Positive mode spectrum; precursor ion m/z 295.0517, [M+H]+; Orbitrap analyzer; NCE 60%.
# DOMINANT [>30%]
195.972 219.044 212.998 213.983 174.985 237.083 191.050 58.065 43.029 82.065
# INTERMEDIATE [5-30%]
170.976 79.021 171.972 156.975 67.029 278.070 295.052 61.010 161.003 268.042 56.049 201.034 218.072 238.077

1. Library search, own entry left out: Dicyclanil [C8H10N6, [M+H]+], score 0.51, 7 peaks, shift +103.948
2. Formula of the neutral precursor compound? C13H12Cl2N4
